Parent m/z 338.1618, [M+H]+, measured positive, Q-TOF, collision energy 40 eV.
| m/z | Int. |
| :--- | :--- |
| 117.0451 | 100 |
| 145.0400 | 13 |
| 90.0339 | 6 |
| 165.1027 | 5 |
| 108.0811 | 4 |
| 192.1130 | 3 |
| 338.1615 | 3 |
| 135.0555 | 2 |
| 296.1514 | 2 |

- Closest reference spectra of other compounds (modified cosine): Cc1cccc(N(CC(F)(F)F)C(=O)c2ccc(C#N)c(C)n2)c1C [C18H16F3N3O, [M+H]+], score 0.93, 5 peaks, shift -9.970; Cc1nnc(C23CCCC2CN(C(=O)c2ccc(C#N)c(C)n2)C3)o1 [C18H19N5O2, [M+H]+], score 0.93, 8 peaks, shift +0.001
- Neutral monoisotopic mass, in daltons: 337.1539
- So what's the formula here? C18H19N5O2
- The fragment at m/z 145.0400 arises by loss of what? C10H15N3O
- Suggested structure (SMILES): Cc1nnc(C23CCCC2CN(C(=O)c2ncc(C#N)cc2C)C3)o1
